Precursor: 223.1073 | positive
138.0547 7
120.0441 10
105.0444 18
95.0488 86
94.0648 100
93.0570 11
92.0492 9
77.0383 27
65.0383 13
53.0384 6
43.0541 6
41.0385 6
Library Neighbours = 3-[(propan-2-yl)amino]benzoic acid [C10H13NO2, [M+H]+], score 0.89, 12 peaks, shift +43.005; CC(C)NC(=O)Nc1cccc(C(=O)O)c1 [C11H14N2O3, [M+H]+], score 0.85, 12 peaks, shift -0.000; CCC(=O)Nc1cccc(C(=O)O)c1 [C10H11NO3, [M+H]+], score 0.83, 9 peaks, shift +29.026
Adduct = [M+H]+
Formula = C11H14N2O3
Precursor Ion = C11H15N2O3+
Diagnostic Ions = 77.0383 = phenyl
Smiles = N(C(=O)Nc1ccc(C(=O)O)cc1)C(C)C
Instrument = Orbitrap ID-X
Collision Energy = NCE 60
